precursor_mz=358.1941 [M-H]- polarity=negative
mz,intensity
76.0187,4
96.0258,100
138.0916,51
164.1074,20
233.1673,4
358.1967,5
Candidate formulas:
C22H30ClNO (-0.6 ppm), C20H26FN3O2 (+1.3 ppm), C10H24F3N9O2 (+2.4 ppm), C14H28F3N3O4 (-5.1 ppm), C15H32F2NO4P (-6.5 ppm); 43 CHNOPSFCl formulas within 10 ppm
Formula:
C20H26FN3O2
Can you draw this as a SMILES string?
CC1CC(NC(=O)C23CCCCC2C3)CCN1C(=O)c1ccncc1F
Instrument:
Bruker timsTOF Pro 2
Energy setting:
40 eV
CCS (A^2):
192.2
